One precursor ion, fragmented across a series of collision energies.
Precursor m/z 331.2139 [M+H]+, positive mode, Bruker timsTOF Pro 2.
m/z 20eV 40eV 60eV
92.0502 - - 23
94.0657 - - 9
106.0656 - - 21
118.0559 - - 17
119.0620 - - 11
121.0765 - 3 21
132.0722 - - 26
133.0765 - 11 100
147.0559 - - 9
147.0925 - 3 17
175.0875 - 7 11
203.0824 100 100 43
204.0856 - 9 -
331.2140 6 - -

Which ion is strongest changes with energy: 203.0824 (C11H11N2O2+) at the low end, 133.0765 (C8H9N2+) at the high end.
FORMULA: C18H26N4O2
SMILES: CCCN1CCN(C(=O)c2ccc3c(c2)NC(=O)CCN3C)CC1
NAME: 5-methyl-8-(4-propylpiperazine-1-carbonyl)-2,3,4,5-tetrahydro-1H-1,5-benzodiazepin-2-one
